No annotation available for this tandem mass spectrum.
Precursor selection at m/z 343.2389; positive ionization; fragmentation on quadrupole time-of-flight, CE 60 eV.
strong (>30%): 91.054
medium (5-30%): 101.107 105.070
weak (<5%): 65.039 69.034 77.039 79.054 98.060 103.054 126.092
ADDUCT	[M+H]+
FORMULA	C21H30N2O2
SMILES	CC(C)C(Cc1ccccc1)C(=O)N1CCCN(C(=O)C2CC2)CC1
